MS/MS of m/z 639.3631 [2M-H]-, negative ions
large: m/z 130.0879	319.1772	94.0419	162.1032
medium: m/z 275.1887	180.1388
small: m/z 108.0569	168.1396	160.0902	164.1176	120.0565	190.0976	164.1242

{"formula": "C16H24N4O3", "smiles": "CC(C)CC(NC(=O)C1CCN(c2cnccn2)CC1)C(=O)O", "instrument": "Bruker timsTOF Pro 2", "collision_energy": "60 eV", "ccs": "265.5"}
